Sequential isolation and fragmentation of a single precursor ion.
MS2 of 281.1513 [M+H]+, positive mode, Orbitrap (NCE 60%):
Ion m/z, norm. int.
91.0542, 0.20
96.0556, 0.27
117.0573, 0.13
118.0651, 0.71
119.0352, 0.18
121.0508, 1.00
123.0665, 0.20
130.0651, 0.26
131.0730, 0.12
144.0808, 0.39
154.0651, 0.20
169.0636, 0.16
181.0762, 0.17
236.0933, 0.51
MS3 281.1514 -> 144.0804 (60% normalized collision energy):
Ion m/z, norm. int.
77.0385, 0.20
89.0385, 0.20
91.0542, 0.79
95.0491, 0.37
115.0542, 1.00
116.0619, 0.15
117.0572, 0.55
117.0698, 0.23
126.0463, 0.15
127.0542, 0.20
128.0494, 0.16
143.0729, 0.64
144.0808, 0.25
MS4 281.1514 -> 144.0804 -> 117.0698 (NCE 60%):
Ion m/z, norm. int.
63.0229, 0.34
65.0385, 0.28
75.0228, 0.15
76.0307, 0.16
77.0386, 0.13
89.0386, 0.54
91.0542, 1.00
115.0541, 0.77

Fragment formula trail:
C15H17N6+ -(C5H7N5)-> C10H10N+ -(CHN)-> C9H9+
What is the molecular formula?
C15H16N6
SMILES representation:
c1ccc2c(c1)C(CCN)CN2c1ncnc2[nH]ncc12
